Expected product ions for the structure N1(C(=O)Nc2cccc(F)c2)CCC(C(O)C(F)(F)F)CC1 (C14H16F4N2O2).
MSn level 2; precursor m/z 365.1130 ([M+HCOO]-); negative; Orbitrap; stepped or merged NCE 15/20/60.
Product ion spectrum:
<5%	110.0408 [C6H5FN-]
5-30%	44.9978, 182.0800 [C7H11F3NO-], 249.1052
>30%	68.9953 [CF3-], 112.0766 [C6H10NO-], 319.1079 [C14H15F4N2O2-]
